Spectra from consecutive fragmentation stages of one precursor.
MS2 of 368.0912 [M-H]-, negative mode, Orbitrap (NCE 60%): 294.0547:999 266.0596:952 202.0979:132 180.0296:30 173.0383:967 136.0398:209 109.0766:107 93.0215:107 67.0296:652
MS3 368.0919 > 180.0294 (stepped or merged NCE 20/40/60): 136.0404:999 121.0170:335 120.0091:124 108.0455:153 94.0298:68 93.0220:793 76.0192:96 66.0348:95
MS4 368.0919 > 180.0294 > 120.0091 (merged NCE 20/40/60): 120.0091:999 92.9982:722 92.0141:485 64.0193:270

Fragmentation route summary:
C15H18N3O6S- -(C7H12N2O2S)-> C8H6NO4- -(C2H4O2)-> C6H2NO2-
Question: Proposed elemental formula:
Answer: C15H19N3O6S
Question: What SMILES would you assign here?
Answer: COc1cc(C(=O)O)cc(NS(=O)(=O)c2cnn(C(C)C)c2)c1OC
